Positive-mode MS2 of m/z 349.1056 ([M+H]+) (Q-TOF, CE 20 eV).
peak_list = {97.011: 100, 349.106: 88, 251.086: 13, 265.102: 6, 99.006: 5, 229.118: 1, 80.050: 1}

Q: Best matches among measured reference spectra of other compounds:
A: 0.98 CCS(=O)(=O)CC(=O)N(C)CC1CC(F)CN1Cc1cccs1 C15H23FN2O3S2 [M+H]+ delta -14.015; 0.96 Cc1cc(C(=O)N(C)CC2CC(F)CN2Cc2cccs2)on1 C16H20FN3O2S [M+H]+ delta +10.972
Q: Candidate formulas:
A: C14H21FN2O3S2 (+1.6 ppm), C13H23ClF2O4S (+2.8 ppm), C16H20Cl2F2N2 (+3.3 ppm), C9H23Cl2N6O2P (-4.0 ppm), C10H21FN2O8S (-5.6 ppm); 107 CHNOPSFCl formulas within 10 ppm
Q: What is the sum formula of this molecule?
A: C14H21FN2O3S2
Q: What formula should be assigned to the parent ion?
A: C14H22FN2O3S2+
Q: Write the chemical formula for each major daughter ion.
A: 265.102 C10H18FN2O3S+, 251.086 C9H16FN2O3S+, 97.011 C5H5S+
Q: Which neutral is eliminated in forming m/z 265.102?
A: C4H4S
Q: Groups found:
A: amide, sulfone, tertiary amine, pyrrolidine, thiophene
Q: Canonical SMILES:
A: O=S(C)(=O)CC(=O)N(C)CC1CC(F)CN1Cc1cccs1
Q: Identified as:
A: N-{[(2S,4S)-4-fluoro-1-[(thiophen-2-yl)methyl]pyrrolidin-2-yl]methyl}-2-methanesulfonyl-N-methylacetamide
